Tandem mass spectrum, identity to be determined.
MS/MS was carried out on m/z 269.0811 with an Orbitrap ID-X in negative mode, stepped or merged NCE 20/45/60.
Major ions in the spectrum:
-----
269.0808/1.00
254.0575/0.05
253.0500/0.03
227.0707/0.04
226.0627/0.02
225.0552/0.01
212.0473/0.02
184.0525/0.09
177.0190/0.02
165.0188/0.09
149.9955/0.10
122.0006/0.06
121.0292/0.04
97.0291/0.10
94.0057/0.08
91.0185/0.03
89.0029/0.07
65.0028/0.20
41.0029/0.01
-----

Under [M-H]-, neutral M equals 269.0811 + 1.0073 = 270.0884 Da.
A 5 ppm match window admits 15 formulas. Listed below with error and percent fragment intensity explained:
C10H15N4O3P +0.7 ppm, 73%
C16H14O4 -3.1 ppm, 100%
C7H16FN4O4P -3.5 ppm, 78%
Best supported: C16H14O4, mass error -3.1 ppm, RDBE 10.
Taking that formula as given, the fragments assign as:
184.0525 C12H8O2-, loss of C4H5O2
165.0188 C8H5O4-, loss of C8H8
149.9955 C7H2O4-, loss of C9H11
122.0006 C6H2O3-, loss of C10H11O
97.0291 C5H5O2-, loss of C11H8O2
94.0057 C5H2O2-, loss of C11H11O2
89.0029 C6HO-, loss of C10H12O3
Fragment-to-structure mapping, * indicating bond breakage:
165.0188 *Oc1cc(O)cc(OC)c1C(*)=O
Chemical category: Phenylpropanoids and polyketides > Flavonoids > O-methylated flavonoids
Top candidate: Alpinetin, C16H14O4, SMILES c1c(O)cc2c(c1OC)C(=O)CC(c1ccccc1)O2
